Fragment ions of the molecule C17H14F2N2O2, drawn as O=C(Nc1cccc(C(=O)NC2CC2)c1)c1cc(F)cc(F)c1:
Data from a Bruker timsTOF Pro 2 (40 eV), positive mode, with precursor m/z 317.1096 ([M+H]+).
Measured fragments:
#Ion m/z | I | Annotation
141.0151 | 100 | C7H3F2O+
177.0516 | 7 | 
184.0563 | 7 | C12H7FN+
203.0546 | 6 | C12H7F2N+
204.0625 | 13 | C12H8F2N+
214.0467 | 9 | C13H6F2N+
232.0573 | 37 | C13H8F2NO+
260.0521 | 16 | C14H8F2NO2+
